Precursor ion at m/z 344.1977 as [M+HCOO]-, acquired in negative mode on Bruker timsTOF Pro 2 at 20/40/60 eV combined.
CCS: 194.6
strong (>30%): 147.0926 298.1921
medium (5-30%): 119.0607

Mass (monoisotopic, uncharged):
299.1998
Precursor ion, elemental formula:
C19H26N3O3-
Which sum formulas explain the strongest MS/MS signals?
298.1921 C18H24N3O-; 147.0926 C9H11N2-; 119.0607 C7H7N2-
Peak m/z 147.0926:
C9H11N2-
Mass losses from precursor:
CH2O2 (formic acid from the adduct) to 298.1921
Neutral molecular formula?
C18H25N3O
DBE:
8
Can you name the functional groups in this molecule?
urea, pyridine
Structure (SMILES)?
CC12CCCCC1CN2C(=O)Nc1cnc2c(c1)CCCC2
